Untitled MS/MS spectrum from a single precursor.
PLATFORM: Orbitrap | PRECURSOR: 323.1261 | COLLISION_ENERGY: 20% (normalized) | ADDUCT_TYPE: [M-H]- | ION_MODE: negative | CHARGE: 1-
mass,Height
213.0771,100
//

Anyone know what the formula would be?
C16H16N6O2
Please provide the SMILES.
Cc1noc(CCN2CC(O)=C(c3nc4ccccc4[nH]3)C2=N)n1
